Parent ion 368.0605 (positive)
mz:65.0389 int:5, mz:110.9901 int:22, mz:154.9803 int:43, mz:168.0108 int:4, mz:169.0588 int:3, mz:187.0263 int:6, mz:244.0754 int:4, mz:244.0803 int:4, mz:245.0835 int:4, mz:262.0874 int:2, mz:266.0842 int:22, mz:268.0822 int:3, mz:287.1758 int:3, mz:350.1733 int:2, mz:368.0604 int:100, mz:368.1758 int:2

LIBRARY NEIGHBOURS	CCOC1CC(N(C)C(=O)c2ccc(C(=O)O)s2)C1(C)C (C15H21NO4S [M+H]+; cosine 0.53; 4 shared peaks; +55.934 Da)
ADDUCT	[M+Na]+
NEUTRAL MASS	345.0705
FORMULA	C14H19NO5S2
SMILES	CN(C(=O)c1ccc(C(=O)O)s1)C1CCCCC1S(C)(=O)=O
NAME	5-[(2-methanesulfonylcyclohexyl)(methyl)carbamoyl]thiophene-2-carboxylic acid
INSTRUMENT	Bruker timsTOF Pro 2
COLLISION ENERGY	20/40/60 eV combined
CCS	184.7
